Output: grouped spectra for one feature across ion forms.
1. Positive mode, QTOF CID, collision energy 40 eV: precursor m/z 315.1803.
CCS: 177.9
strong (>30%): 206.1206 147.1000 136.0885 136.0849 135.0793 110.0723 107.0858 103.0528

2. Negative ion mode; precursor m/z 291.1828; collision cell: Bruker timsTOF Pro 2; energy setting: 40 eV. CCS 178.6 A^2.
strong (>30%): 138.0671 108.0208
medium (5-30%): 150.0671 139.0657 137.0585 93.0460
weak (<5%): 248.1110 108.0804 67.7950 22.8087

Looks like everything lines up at 292.1911 from 315.1803 as [M+Na]+; 292.1901 from 291.1828 as [M-H]- neutral.
1. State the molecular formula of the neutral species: C15H24N4O2
2. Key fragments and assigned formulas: from the [M-H]- precursor, 150.0671 C7H8N3O-, 138.0671 C6H8N3O-, 108.0804 C7H10N-, 108.0208 C4H2N3O-, 93.0460 C5H5N2-
3. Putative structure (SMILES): CCC(=O)Nc1cnn(CC2CCCCN2C(=O)CC)c1
